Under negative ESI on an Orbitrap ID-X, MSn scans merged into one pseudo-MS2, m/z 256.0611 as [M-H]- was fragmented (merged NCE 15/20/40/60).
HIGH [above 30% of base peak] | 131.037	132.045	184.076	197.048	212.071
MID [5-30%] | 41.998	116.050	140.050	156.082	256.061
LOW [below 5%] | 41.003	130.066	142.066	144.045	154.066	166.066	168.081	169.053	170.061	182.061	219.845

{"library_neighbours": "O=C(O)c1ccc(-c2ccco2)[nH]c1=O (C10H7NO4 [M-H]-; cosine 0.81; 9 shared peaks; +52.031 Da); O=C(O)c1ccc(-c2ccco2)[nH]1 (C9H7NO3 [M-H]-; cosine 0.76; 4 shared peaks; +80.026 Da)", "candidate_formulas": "C9H12ClN5O2 (+1.6 ppm), C14H11NO4 (-1.7 ppm), C9H11F4NO3 (+3.4 ppm), C9H20ClNOS2 (+3.5 ppm), C7H11N7O2S (-4.3 ppm); 12 CHNOPSFCl formulas within 5 ppm", "formula": "C14H11NO4", "neutral_losses": "CO2 (carbon dioxide) to 212.071", "smiles": "O=C(O)c1occc1CN1C(=O)Cc2ccccc21"}
